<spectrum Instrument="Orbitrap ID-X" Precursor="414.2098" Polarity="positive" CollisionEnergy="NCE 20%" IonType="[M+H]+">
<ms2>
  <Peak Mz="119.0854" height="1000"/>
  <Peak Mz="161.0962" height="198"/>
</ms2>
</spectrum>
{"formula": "C24H31NO3S", "groups": "amide; sulfone; benzene ring", "smiles": "CCc1ccc(CN(C(=O)c2ccc(C(C)(C)C)cc2)C2CCS(=O)(=O)C2)cc1"}
